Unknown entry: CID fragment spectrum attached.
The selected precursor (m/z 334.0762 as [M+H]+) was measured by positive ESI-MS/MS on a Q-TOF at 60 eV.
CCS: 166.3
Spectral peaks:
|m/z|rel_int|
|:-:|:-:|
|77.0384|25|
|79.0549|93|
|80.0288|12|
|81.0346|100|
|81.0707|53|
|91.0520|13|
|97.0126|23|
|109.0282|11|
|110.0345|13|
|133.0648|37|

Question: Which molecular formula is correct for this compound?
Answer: C13H19NO5S2
Question: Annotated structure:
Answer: CS(=O)(=O)c1ccccc1S(=O)(=O)NC1CCCOCC1
